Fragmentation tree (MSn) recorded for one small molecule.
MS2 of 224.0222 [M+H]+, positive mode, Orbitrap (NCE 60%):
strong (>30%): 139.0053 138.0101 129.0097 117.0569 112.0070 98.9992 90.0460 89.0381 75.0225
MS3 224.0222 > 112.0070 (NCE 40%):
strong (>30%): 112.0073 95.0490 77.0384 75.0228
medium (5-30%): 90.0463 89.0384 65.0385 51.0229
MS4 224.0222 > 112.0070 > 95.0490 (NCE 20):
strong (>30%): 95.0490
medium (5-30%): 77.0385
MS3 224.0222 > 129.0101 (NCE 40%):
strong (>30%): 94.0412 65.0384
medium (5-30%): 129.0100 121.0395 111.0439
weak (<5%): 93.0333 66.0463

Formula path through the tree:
C9H7ClN3O2+ -(C3H2N3O2)-> C6H5Cl+
- Assigned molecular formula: C9H6ClN3O2
- Compound: 1-(2-chlorophenyl)-1H-1,2,3-triazole-5-carboxylic acid
- Best-matching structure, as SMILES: O=C(O)c1cnnn1-c1ccccc1Cl
